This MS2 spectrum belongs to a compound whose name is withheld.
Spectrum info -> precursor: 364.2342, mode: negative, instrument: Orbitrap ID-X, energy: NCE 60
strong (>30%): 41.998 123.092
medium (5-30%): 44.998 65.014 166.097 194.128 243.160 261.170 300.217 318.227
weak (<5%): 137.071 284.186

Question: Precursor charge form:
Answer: [M+HCOO]-
Question: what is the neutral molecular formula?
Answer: C17H29N5O
Question: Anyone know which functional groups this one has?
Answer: amide; secondary amine; pyrazole
Question: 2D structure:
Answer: CC1(C)CC(=NNC(=O)c2cc(C(C)(C)C)[nH]n2)CC(C)(C)N1
